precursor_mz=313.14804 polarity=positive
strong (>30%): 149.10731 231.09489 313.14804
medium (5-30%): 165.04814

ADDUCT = [M+H]+
FORMULA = C17H20N4S
SMILES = Cc1cccc2sc(N3CCCCC3c3cnn(C)c3)nc12
INSTRUMENT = Orbitrap ID-X
COLLISION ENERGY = NCE 20
